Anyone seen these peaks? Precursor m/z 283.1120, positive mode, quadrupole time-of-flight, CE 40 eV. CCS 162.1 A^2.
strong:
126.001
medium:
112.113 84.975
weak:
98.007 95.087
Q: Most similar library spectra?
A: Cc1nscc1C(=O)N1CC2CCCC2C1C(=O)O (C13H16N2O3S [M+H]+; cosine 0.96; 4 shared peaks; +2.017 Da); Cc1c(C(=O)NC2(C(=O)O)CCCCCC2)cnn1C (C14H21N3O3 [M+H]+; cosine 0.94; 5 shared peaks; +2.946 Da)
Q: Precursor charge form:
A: [M+H]+
Q: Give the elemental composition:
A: C13H18N2O3S
Q: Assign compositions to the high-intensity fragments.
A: 126.001 C5H4NOS+; 112.113 C7H14N+; 98.007 C4H4NS+
Q: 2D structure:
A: Cc1nscc1C(=O)NC1(C(=O)O)CCCCCC1
